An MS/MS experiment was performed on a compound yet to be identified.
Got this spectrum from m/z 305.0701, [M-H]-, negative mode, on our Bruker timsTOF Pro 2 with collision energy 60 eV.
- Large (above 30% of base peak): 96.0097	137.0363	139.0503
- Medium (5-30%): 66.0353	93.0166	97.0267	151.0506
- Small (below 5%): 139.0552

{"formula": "C15H15ClN2O3", "groups": "imide, tertiary amine, benzene ring, pyrrolidine, aryl chloride", "smiles": "O=C1NC(=O)C2CN(Cc3cc(Cl)cc4c3OCC4)CC12"}
